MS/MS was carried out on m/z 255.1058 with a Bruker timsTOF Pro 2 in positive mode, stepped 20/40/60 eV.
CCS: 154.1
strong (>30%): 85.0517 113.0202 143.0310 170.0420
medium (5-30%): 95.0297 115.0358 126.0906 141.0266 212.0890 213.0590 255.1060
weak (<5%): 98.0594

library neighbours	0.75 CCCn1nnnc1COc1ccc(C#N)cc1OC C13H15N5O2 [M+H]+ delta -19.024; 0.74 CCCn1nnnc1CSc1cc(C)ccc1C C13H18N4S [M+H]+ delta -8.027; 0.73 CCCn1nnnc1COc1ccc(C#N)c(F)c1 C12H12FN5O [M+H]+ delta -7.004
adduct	[M+H]+
formula	C11H12F2N4O
fragments	213.0590 C8H7F2N4O+; 143.0310 C7H5F2O+; 115.0358 C6H5F2+; 113.0202 C6H3F2+; 95.0297 C6H4F+; 85.0517 C2H5N4+
name	5-[(2,5-difluorophenoxy)methyl]-1-propyl-1H-1,2,3,4-tetrazole
smiles	CCCn1nnnc1COc1cc(F)ccc1F
